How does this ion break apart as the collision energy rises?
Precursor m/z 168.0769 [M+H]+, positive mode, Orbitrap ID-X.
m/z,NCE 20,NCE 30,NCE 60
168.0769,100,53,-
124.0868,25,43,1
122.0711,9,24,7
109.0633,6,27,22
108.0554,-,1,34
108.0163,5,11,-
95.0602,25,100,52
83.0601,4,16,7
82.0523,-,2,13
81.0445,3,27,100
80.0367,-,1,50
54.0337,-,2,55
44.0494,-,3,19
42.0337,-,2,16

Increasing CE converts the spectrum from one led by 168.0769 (C7H10N3O2+) to one led by 81.0445 (C4H5N2+).
{"fragments": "124.0868 C6H10N3+, 122.0711 C6H8N3+, 109.0633 C5H7N3+, 108.0554 C5H6N3+, 81.0445 C4H5N2+, 80.0367 C4H4N2+, 54.0337 C3H4N+, 44.0494 C2H6N+", "formula": "C7H9N3O2", "smiles": "CN(CC(=O)O)c1cnccn1"}
